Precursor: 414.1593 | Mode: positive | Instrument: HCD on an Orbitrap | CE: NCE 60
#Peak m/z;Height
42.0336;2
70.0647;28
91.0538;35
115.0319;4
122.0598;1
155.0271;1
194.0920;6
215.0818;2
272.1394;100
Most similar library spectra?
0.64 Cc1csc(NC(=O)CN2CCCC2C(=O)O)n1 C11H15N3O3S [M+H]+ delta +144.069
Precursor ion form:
[M+H]+
Uncharged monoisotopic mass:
413.1522
Possible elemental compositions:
C20H23N5O3S (-0.3 ppm), C11H25FN9O3PS (-0.6 ppm), C20H20F5N3O (-1.5 ppm), C20H21ClFN7 (-2.6 ppm); 70 CHNOPSFCl formulas within 5 ppm
Molecular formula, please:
C20H23N5O3S
Structure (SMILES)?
Cc1csc(NC(=O)CN2CCC3(CC2)NC(=O)N(Cc2ccccc2)C3=O)n1
